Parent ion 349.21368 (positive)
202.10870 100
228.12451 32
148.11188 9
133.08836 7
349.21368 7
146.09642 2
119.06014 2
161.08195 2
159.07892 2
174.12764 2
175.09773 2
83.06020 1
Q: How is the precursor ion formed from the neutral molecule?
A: [M+H]+
Q: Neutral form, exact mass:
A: 348.2062
Q: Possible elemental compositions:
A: C20H24N6 (+0.5 ppm), C16H29FN2O5 (+1.0 ppm), C19H28F4O (-3.5 ppm), C17H30F2N2OS (+4.9 ppm); 15 CHNOPSFCl formulas within 5 ppm
Q: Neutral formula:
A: C20H24N6
Q: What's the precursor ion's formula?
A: C20H25N6+
Q: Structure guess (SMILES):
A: c1ccc(N2CCN(c3cc(-n4cc(C)cn4)ncn3)CC2)c(C)c1C
Q: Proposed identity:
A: 4-[4-(2,3-dimethylphenyl)piperazin-1-yl]-6-(4-methyl-1H-pyrazol-1-yl)pyrimidine
Q: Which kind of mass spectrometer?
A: Orbitrap ID-X
Q: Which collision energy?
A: NCE 45
